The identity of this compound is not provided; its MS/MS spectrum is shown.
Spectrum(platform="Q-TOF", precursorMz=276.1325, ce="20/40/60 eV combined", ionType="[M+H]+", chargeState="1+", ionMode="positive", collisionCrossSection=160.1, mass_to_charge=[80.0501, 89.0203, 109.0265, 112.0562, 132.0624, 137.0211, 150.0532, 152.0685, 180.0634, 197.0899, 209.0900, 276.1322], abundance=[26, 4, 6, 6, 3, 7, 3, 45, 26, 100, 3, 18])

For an [M+H]+ ion, the uncharged species has mass 276.1325 - 1.0073 = 275.1252 Da.
Candidate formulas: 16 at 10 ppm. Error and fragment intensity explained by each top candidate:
C12H16F3N3O +2.5 ppm, 100%
C10H13N9O +3.3 ppm, 95%
C10H21N5S2 +5.0 ppm, 92%
C9H17N5O5 +8.2 ppm, 77%
m/z 112.0562 fits C6H7FN+ from C12H16F3N3O but has no sub-formula in C10H13N9O.
Final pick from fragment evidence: C12H16F3N3O, at +2.5 ppm, RDBE 5.
So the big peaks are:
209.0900 C8H12F3N2O+, loss of C4H5N
197.0899 C7H12F3N2O+, loss of C5H5N
180.0634 C7H9F3NO+, loss of C5H8N2
152.0685 C6H9F3N+, loss of C6H8N2O
137.0211 C5H4F3O+, loss of C7H13N3
112.0562 C6H7FN+, loss of C6H10F2N2O
109.0265 C4H4F3+, loss of C8H13N3O
89.0203 C4H3F2+, loss of C8H14FN3O
Portions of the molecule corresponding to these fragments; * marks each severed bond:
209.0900 *CNC(=O)C1CN(C)CC1C(F)(F)F
197.0899 *NC(=O)C1CN(C)CC1C(F)(F)F
180.0634 *C(=O)C1CN(C)CC1C(F)(F)F
152.0685 *C1CN(C)CC1C(F)(F)F
Result: (3S,4S)-1-methyl-N-[(1H-pyrrol-2-yl)methyl]-4-(trifluoromethyl)pyrrolidine-3-carboxamide | C12H16F3N3O | CN1CC(C(=O)NCc2ccc[nH]2)C(C(F)(F)F)C1
